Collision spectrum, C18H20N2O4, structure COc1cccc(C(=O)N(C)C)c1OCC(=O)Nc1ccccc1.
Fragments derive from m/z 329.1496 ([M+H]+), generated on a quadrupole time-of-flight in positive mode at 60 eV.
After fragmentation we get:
30-100%: 106.066, 77.039
5-30%: 151.039, 108.021, 79.054, 136.016, 93.034
0-5%: 91.055, 67.055
CCS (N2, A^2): 178.3
